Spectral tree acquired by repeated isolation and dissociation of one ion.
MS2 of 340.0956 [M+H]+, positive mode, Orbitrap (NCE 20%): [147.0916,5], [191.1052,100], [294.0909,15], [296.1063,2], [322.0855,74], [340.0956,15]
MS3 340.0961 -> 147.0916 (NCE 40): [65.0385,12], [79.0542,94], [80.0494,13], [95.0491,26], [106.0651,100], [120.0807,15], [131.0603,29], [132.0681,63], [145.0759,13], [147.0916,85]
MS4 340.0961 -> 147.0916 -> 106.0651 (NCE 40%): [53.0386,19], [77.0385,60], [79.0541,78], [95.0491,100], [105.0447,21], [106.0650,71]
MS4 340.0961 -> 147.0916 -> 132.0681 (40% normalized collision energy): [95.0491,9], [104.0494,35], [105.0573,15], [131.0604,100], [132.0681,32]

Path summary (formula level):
C14H18N3O5S+ -(C5H7NO5S)-> C9H11N2+ -(C2H3N)-> C7H8N+
C14H18N3O5S+ -(C5H7NO5S)-> C9H11N2+ -(CH3)-> C8H8N2+
Empirical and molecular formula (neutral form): C14H17N3O5S. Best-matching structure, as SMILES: Cn1cc(C(=O)O)c(C2CCCN(S(=O)(=O)c3ccoc3)C2)n1.
